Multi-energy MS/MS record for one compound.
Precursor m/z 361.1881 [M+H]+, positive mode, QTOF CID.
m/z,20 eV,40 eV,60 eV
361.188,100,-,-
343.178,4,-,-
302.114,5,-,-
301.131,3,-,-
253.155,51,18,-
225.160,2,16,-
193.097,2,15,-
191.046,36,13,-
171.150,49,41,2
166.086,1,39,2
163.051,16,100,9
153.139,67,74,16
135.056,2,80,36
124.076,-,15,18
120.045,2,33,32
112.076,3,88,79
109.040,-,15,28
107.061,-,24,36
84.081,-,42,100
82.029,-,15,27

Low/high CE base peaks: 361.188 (C18H25N4O4+) / 84.081 (C5H10N+).
Q: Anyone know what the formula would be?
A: C18H24N4O4
Q: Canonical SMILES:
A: C(=O)(CCc1nc(-c2ccoc2)no1)N1CCCC(C(=O)NCCC)C1
